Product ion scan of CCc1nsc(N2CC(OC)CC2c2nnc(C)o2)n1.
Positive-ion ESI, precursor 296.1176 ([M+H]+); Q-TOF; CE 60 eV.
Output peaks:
MZ: 67.042, i: 41, ion: C4H5N+
MZ: 81.045, i: 6, ion: C4H5N2+
MZ: 84.045, i: 12, ion: C4H6NO+
MZ: 88.022, i: 31
MZ: 89.006, i: 19
MZ: 92.037, i: 19, ion: C5H4N2+
MZ: 93.045, i: 37, ion: C5H5N2+
MZ: 98.006, i: 84, ion: C4H4NS+
MZ: 98.061, i: 5, ion: C5H8NO+
MZ: 102.001, i: 4
MZ: 125.017, i: 100, ion: C5H5N2S+
MZ: 180.059, i: 32, ion: C8H10N3S+
